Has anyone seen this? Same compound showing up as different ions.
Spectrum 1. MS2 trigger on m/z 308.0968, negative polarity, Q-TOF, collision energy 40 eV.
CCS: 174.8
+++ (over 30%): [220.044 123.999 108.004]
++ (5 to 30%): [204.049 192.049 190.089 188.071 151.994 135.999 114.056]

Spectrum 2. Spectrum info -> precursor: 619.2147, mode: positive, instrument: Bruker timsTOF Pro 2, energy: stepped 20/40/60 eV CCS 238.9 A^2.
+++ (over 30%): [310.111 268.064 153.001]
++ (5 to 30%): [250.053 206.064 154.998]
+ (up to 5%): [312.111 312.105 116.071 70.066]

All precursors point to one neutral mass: 309.1041 from 308.0968 as [M-H]-, 309.1037 from 619.2147 as [2M+H]+.
1. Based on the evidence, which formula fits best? C15H19NO4S
2. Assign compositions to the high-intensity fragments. from the [2M+H]+ precursor, 310.111 C15H20NO4S+, 268.064 C12H14NO4S+, 250.053 C12H12NO3S+, 206.064 C11H12NOS+, 153.001 C7H5O2S+
3. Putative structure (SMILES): CC(C)S(=O)c1ccc(C(=O)N2CCCC2C(=O)O)cc1
